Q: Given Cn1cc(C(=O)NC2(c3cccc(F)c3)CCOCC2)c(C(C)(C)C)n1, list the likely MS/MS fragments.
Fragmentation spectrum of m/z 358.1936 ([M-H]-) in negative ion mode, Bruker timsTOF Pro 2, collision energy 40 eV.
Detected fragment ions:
Mass,rel_int
95.0300,0.208
137.1080,0.132
137.1118,0.091
180.1168,0.021
217.1231,0.097
220.0784,0.148
220.0841,0.047
232.1464,1.000
298.1373,0.037
300.1482,0.031
300.1524,0.138
358.1935,0.533
